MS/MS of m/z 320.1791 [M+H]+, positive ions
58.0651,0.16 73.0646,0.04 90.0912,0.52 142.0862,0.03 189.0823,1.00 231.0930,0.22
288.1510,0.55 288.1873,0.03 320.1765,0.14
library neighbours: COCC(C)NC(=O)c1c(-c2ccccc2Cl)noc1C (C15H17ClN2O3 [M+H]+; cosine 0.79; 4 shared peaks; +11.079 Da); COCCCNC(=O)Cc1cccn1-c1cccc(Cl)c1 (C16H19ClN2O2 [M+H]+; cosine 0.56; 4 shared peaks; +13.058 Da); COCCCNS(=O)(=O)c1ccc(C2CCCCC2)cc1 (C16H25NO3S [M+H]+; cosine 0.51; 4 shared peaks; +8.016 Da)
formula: C17H25N3OS
instrument: Orbitrap ID-X
collision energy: 30% (normalized)
